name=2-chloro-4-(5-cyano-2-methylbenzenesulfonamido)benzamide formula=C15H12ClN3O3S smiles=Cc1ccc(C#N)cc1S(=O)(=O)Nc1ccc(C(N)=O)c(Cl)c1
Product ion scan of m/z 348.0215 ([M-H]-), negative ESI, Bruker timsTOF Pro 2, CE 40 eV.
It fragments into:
high, 30-100%	162.0020 / 169.0179 / 348.0231
mid, 5-30%	115.0425 / 131.0374 / 132.0456 / 132.9993 / 133.0410 / 134.0075 / 150.0013 / 168.0096 / 205.0774 / 230.0723 / 241.0544 / 248.0831 / 269.0396 / 284.0603 / 305.0164 / 330.0122
low, 0-5%	204.0693
